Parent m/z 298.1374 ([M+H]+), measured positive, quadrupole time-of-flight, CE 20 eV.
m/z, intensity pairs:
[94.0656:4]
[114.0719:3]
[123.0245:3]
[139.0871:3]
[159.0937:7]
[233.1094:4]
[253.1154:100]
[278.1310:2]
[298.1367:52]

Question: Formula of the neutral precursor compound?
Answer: C14H17F2N3O2
Question: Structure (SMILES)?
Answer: NC(=O)CN1CC(F)CC1CNC(=O)c1ccccc1F
Question: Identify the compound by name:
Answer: N-{[(2S,4S)-1-(carbamoylmethyl)-4-fluoropyrrolidin-2-yl]methyl}-2-fluorobenzamide
